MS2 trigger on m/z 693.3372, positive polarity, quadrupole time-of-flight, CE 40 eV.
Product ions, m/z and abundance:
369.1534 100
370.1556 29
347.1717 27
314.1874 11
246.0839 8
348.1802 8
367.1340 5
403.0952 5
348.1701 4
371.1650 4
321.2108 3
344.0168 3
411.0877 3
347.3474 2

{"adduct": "[2M+H]+", "formula": "C17H22N4O4", "fragments": "347.1717 C17H23N4O4+"}
